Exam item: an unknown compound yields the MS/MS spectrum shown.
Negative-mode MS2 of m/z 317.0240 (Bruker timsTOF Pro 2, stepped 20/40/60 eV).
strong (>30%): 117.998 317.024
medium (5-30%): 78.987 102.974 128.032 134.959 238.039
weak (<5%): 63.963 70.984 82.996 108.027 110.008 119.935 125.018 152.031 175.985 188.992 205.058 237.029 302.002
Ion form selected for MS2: [M-H]-. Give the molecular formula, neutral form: C12H12F2N2O2S2. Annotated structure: CS(=O)(=O)Cc1nc(CNc2ccc(F)c(F)c2)cs1.
